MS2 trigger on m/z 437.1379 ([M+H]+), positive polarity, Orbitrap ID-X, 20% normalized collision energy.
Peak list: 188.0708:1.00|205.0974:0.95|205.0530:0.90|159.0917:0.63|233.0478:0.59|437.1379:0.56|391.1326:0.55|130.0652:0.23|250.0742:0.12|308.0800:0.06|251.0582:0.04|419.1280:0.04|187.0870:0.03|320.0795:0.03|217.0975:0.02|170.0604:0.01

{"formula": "C23H21ClN4O3", "neutral_losses": "CH2O2 (formic acid (or H2O + CO)) to 391.1326", "diagnostic_ions": "159.0917 = tryptophan immonium; 130.0652 = indolylmethyl (quinolinium)", "smiles": "c1cc(-c2n[nH]c(C)c2CC(=O)NC(Cc2c[nH]c3ccccc23)C(=O)O)ccc1Cl"}
